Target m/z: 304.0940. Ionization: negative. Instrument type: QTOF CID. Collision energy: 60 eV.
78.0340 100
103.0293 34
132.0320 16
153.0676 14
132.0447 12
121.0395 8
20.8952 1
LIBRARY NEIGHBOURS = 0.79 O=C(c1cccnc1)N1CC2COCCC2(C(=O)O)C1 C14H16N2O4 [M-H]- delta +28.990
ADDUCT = [M-H]-
FORMULA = C14H15N3O5
GROUPS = carboxylic acid; amide; imide; pyridine
SMILES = CC(C)N1C(=O)CC(NC(=O)c2ccc(C(=O)O)nc2)C1=O
